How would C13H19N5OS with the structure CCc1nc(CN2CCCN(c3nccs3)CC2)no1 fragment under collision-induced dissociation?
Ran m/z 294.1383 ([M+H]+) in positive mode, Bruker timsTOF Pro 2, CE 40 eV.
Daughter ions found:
153.0486 100
141.0485 39
127.0325 25
113.0170 24
151.0325 24
70.0654 16
196.0910 9
111.0918 8
96.0809 7
139.0325 6
111.0016 5
